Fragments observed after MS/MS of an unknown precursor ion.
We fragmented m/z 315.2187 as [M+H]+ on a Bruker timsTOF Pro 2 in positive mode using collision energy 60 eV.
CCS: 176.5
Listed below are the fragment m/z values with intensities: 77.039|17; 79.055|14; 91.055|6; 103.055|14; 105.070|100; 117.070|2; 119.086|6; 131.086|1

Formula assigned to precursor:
C18H27N4O+
Top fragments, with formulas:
119.086 C9H11+; 105.070 C8H9+; 103.055 C8H7+; 91.055 C7H7+; 79.055 C6H7+; 77.039 C6H5+
Single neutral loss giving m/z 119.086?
C9H16N4O
Elemental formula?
C18H26N4O
How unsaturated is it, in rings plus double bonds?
8
What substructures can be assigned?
alcohol; tertiary amine; benzene ring; pyrrolidine
Enter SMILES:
CC(C)Cc1ccccc1CN1CCC(O)(Cn2ccnn2)C1
